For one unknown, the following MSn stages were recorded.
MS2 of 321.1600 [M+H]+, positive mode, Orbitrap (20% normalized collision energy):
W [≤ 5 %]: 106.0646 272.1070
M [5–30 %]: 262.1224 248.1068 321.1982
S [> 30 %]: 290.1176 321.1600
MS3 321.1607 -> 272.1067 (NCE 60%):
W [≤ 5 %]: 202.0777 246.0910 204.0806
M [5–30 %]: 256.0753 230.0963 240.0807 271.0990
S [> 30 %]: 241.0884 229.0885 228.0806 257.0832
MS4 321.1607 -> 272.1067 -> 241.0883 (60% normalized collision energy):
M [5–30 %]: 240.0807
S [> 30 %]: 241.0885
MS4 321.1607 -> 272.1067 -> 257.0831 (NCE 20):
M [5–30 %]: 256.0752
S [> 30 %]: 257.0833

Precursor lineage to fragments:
C20H21N2O2+ -(CH7NO)-> C19H14NO+ -(CH3O)-> C18H11N+
C20H21N2O2+ -(CH7NO)-> C19H14NO+ -(CH3)-> C18H11NO+
formula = C20H20N2O2
smiles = COc1cccc(-c2[nH]c3ccccc3c2C2CCC(=O)N2C)c1
